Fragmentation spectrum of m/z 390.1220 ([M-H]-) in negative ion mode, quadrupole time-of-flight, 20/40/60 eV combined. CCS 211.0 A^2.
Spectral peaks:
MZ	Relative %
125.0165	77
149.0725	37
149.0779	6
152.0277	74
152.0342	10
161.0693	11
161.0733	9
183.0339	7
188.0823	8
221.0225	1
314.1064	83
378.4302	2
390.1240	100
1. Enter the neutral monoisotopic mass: 391.1299
2. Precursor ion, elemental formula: C19H21ClN3O4-
3. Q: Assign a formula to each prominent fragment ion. 314.1064 C17H17ClN3O-, 188.0823 C10H10N3O-, 152.0277 C8H7ClN-, 149.0725 C8H9N2O-, 125.0165 C7H6Cl-
4. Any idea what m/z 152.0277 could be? C8H7ClN-
5. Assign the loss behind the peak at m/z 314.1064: C2H4O3
6. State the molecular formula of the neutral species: C19H22ClN3O4
7. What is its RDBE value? 10
8. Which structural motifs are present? carboxylic acid, methoxy, tertiary amine, benzene ring, piperidine, aryl chloride
9. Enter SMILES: COC1(c2nc(C3CC3)no2)CCN(Cc2cccc(C(=O)O)c2Cl)CC1
